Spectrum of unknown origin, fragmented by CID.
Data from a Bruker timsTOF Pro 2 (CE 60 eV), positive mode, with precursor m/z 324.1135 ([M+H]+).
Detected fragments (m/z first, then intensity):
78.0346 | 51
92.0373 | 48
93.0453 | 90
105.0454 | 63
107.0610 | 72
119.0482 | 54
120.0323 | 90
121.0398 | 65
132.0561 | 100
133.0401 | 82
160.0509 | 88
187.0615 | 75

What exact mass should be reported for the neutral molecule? 323.1052. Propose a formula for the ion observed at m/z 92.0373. C5H4N2+. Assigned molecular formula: C13H17N5O3S. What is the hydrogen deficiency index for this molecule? 8. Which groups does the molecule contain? amide; sulfonamide; pyridine; imidazole. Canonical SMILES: CNC(=O)c1cccnc1NS(=O)(=O)c1cn(C(C)C)cn1. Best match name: N-methyl-2-[1-(propan-2-yl)-1H-imidazole-4-sulfonamido]pyridine-3-carboxamide.
